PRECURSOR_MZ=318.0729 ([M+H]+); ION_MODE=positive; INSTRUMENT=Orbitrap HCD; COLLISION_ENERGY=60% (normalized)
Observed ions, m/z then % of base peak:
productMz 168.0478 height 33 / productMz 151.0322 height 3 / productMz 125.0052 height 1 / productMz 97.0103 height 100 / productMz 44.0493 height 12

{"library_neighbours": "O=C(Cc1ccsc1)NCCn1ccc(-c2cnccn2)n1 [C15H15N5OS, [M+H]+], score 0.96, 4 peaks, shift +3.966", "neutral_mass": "317.0657", "formula": "C15H15N3OS2", "fragments": "168.0478 C8H10NOS+; 151.0322 C7H7N2S+; 97.0103 C5H5S+; 44.0493 C2H6N+", "groups": "amide; thiophene; pyrazole", "smiles": "O=C(Cc1cccs1)NCCn1ccc(-c2ccsc2)n1"}
